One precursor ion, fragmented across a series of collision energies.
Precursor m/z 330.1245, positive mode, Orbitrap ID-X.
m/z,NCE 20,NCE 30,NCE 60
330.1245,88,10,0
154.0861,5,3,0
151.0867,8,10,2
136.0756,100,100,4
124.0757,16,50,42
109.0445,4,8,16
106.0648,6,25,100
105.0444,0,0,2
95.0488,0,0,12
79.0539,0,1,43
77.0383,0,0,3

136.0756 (C8H10NO+) dominates at low energy and 106.0648 (C7H8N+) at high energy.
1. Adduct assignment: [M+H]+
2. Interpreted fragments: 136.0756 C8H10NO+; 124.0757 C7H10NO+; 109.0445 C7H6F+; 106.0648 C7H8N+; 79.0539 C6H7+
3. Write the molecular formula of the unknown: C17H16FN3O3
4. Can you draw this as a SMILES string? COc1ccc(C)nc1Cn1c(Cc2ccc(F)cc2)noc1=O
